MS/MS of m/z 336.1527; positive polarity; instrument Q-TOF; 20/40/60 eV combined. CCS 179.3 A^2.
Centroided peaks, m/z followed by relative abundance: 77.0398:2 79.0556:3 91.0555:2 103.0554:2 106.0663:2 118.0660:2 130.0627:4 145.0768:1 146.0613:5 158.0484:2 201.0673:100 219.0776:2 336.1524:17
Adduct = [M+H]+
Formula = C17H19F2N3O2
Smiles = Cc1ccc(-n2[nH]c(C(=O)N3CCCCC3C(F)F)cc2=O)cc1
